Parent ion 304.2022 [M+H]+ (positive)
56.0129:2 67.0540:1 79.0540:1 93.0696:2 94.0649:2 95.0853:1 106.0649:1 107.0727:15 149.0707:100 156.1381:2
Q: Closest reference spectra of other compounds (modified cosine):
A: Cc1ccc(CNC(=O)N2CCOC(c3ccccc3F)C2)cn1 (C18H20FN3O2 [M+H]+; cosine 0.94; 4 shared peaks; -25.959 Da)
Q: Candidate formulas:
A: C17H25N3O2 (+0.8 ppm), C10H25N9S (-1.4 ppm), C14H26FN3O3 (-3.0 ppm), C12H26ClN7 (+3.6 ppm), C15H30NO3P (-4.6 ppm)
Q: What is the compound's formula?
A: C17H25N3O2
Q: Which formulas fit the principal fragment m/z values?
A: 149.0707 C8H9N2O+, 107.0727 C7H9N+
Q: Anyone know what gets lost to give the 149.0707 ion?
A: C9H17NO
Q: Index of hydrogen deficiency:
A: 7
Q: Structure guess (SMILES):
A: Cc1cncc(CNC(=O)N2CCCC3(CCOCC3)C2)c1
Q: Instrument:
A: Orbitrap ID-X
Q: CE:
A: NCE 60%
